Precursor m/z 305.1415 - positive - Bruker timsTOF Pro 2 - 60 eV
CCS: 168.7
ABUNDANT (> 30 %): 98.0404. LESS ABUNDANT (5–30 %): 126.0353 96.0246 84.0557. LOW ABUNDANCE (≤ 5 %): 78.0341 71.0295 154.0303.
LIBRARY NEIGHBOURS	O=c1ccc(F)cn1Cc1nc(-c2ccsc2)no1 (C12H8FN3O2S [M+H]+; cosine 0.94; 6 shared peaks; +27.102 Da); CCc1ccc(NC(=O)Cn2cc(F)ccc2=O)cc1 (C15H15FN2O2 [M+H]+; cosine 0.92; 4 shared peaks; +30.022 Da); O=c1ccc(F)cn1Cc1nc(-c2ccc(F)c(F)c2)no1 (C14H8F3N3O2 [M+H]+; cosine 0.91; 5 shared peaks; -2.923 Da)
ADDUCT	[M+H]+
FORMULA	C15H17FN4O2
FRAGMENTS	126.0353 C6H5FNO+, 98.0404 C5H5FN+, 96.0246 C5H3FN+, 84.0557 C3H6N3+, 78.0341 C5H4N+
SMILES	O=C(Cn1cc(F)ccc1=O)Nc1ccnn1C1CCCC1
